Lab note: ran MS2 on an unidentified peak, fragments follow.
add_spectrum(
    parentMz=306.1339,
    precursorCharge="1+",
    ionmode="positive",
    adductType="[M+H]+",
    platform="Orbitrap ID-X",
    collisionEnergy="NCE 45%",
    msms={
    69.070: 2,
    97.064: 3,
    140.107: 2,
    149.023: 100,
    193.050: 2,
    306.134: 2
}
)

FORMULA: C16H19NO5
GROUPS: amide; benzene ring; morpholine
SMILES: c12cc(C(=O)N3CCOC4(CCOCC4)C3)ccc1OCO2
